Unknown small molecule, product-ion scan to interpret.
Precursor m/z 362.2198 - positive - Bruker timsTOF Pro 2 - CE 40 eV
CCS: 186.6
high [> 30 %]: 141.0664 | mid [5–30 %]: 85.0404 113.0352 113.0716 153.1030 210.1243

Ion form [M+H]+; neutral M computed as 362.2198 - 1.0073 = 361.2125.
10 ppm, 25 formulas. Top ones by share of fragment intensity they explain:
C15H28FN5O4 0.0 ppm, 100%
C16H32N3O4P -1.4 ppm, 100%
C18H27N5O3 +3.1 ppm, 100%
C12H28N9O2P +6.0 ppm, 100%
Tied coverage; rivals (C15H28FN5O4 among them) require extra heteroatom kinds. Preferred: C18H27N5O3, +3.1 ppm, RDBE 8.
Observed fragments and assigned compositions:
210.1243 C10H16N3O2+, loss of C8H12N2O
141.0664 C6H9N2O2+, loss of C12H19N3O
113.0716 C5H9N2O+, loss of C13H19N3O2
113.0352 C4H5N2O2+, loss of C14H23N3O
85.0404 C3H5N2O+, loss of C15H23N3O2
Fragment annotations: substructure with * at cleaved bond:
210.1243 *C1CCN(CCCN2C(=O)CNC2=O)C1
141.0664 *CCCN1C(=O)CNC1=O
113.0352 *CN1C(=O)CNC1=O
All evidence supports C18H27N5O3 with the connectivity CN(C)Cc1cc(OC2CCN(CCCN3C(=O)CNC3=O)C2)ccn1.
